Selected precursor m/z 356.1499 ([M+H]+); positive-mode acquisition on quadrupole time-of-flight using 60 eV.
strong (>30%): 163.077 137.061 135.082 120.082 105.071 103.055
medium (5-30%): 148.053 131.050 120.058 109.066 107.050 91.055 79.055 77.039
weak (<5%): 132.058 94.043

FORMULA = C20H21NO5
SMILES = COc1ccc2c(c1)OCC(C(=O)NCC(C(=O)O)c1ccccc1)C2
